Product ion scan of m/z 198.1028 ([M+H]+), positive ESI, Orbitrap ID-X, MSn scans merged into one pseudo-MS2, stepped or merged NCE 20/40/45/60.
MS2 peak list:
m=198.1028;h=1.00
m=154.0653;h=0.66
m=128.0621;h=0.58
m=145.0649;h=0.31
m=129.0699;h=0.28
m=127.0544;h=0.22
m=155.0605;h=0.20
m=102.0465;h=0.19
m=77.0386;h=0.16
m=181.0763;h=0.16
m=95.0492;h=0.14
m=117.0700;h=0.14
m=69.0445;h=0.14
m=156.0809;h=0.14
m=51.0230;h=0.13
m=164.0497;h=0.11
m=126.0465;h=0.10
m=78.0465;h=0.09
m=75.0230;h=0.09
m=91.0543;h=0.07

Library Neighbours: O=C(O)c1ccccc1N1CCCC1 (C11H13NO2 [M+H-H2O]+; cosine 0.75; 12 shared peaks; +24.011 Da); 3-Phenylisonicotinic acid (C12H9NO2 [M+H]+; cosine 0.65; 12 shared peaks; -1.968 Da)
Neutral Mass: 197.0953
Formula: C12H11N3
Diagnostic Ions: 91.0543 = benzyl/tropylium; 77.0386 = phenyl
Class: Styrenes
Smiles: Nc1nccc(C=Cc2ccccc2)n1
